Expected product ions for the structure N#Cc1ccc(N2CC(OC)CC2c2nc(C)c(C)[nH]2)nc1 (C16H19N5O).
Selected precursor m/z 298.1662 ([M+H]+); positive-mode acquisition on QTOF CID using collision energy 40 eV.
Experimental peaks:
strong (>30%): 144.056 [C8H6N3+] 147.092 [C9H11N2+] 170.072 [C10H8N3+]
medium (5-30%): 97.077 [C5H9N2+] 103.029 [C6H3N2+] 123.092 [C7H11N2+] 135.092 [C8H11N2+] 176.082 [C9H10N3O+]
weak (<5%): 110.084 [C6H10N2+] 143.060 [C9H7N2+] 151.087 [C8H11N2O+] 156.056 [C9H6N3+] 202.098 [C11H12N3O+]
